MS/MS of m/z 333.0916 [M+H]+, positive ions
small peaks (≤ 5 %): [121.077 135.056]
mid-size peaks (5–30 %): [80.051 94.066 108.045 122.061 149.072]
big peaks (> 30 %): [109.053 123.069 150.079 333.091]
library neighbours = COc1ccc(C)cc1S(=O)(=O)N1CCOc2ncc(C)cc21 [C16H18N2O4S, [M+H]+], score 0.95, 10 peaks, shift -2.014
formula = C16H16N2O4S
fragments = 150.079 C8H10N2O+; 149.072 C8H9N2O+; 123.069 C7H9NO+; 109.053 C6H7NO+; 94.066 C6H8N+
smiles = Cc1cnc2c(c1)N(S(=O)(=O)c1cccc3c1OCC3)CCO2
name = 1-(2,3-dihydro-1-benzofuran-7-sulfonyl)-7-methyl-1H,2H,3H-pyrido[2,3-b][1,4]oxazine
instrument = Bruker timsTOF Pro 2
collision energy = 20/40/60 eV combined
